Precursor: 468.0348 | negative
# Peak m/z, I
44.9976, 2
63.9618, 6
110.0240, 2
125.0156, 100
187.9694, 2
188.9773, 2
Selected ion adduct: [M+HCOO]-. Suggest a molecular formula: C19H18ClNO4S2. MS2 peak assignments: 63.9618 O2S-. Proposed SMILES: O=C(NCCc1cccs1)c1ccc(CS(=O)(=O)Cc2ccccc2Cl)o1. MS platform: Orbitrap ID-X. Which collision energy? NCE 60.
